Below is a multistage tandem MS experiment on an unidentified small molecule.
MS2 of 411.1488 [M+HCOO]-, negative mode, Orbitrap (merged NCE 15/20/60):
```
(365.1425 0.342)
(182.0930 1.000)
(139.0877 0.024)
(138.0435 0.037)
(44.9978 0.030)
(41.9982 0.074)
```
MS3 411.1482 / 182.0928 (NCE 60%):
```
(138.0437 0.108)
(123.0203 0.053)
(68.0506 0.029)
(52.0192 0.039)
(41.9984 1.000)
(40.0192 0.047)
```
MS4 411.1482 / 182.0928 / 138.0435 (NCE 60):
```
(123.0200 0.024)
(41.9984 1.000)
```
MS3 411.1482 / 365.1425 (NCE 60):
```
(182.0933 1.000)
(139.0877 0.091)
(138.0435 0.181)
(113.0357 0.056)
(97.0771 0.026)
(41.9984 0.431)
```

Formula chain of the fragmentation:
C18H21F2N4O5-, minus C10H9F2NO3 gives C8H12N3O2-, minus C2H6N gives C6H6N2O2-
C18H21F2N4O5-, minus CH2O2 gives C17H19F2N4O3-
1. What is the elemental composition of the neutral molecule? C17H20F2N4O3
2. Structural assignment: CC(NC(=O)N1CCC2(CC1)NC(=O)N(C)C2=O)c1cccc(F)c1F
